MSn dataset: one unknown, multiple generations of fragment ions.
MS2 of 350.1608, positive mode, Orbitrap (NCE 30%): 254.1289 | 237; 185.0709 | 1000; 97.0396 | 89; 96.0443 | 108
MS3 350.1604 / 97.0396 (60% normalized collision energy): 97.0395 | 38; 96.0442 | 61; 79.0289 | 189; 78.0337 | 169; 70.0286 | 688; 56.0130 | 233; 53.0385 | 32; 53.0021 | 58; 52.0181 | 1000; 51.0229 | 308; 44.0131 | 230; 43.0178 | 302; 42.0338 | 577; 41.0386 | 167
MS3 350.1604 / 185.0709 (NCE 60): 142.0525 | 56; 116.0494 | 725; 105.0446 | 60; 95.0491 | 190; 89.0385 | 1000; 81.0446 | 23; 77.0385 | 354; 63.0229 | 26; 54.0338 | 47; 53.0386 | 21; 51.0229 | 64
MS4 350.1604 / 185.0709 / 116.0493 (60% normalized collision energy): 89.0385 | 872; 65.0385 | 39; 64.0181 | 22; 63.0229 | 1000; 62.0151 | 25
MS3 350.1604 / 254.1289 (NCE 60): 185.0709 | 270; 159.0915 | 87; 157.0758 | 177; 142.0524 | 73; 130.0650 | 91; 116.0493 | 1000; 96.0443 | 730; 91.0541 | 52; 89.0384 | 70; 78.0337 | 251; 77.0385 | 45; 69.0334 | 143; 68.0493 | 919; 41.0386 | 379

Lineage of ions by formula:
C19H20N5O2+, minus C15H15N3O gives C4H5N2O+
C19H20N5O2+, minus C8H11N3O gives C11H9N2O+
C19H20N5O2+, minus C4H4N2O gives C15H16N3O+
What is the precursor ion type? [M+H]+. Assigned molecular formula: C19H19N5O2. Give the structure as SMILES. n1ccc(OC2CCN(C(=O)c3cc(-c4ccccc4)nn3C)C2)nc1.
